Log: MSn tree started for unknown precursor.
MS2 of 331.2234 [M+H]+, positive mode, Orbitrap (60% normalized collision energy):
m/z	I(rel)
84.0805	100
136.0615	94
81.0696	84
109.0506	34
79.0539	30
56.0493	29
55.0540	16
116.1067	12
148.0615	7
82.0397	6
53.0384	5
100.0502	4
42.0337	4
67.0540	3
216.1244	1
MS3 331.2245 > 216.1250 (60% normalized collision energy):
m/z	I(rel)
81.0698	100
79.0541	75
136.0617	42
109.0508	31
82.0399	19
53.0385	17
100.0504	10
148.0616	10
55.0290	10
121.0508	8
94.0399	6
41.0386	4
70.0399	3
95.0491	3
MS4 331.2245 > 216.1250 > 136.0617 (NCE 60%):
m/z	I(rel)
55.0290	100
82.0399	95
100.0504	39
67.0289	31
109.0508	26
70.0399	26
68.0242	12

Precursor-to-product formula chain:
C17H27N6O+ -(C6H13NO)-> C11H14N5+ -(C6H8)-> C5H6N5+
Formula	C17H26N6O
Smiles	COC1CCN(C2(CNc3cncc4ncnn34)CCCC2)CC1
